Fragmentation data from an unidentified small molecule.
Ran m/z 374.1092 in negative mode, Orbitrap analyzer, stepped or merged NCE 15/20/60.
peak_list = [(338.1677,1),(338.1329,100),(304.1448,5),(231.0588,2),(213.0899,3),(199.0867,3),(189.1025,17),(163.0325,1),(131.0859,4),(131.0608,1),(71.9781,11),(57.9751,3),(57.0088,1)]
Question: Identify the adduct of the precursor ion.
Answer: [M+Cl]-
Question: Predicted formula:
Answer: C19H21N3OS
Question: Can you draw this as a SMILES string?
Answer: Cc1ccc(C2CC2C(=O)NNC(=S)NCc2ccccc2)cc1
